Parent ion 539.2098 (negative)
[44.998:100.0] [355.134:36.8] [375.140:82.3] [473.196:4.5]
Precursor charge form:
[M+HCOO]-
What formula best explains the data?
C26H32F2O7
Top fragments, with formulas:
473.196 C26H30FO7-; 44.998 CHO2-
Name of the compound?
fluocinonide
Putative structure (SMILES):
CC(=O)OCC(=O)C12OC(C)(C)OC1CC1C3CC(F)C4=CC(=O)C=CC4(C)C3(F)C(O)CC12C
Instrument:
Orbitrap ID-X
CE:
NCE 30%
